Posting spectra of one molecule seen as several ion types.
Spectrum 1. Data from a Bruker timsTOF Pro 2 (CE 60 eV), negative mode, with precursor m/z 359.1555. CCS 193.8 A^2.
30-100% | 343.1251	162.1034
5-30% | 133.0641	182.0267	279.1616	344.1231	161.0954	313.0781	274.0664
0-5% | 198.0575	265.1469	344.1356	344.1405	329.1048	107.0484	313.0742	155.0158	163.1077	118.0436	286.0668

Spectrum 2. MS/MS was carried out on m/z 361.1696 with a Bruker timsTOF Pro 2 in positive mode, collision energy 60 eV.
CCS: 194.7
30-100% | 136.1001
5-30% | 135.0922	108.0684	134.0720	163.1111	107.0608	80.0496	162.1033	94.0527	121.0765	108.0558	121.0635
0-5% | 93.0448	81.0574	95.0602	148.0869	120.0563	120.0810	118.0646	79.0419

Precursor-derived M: 360.1628 from 359.1555 as [M-H]-; 360.1623 from 361.1696 as [M+H]+.
Q: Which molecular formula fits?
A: C18H24N4O2S
Q: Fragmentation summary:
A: from the [M+H]+ precursor, 136.1001 C8H12N2+, 135.0922 C8H11N2+, 134.0720 C7H8N3+, 108.0684 C6H8N2+, 107.0608 C6H7N2+
Q: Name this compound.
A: 3-(dimethylamino)-4-methyl-N-[6-(pyrrolidin-1-yl)pyridin-3-yl]benzene-1-sulfonamide
Q: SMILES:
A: Cc1ccc(S(=O)(=O)Nc2ccc(N3CCCC3)nc2)cc1N(C)C
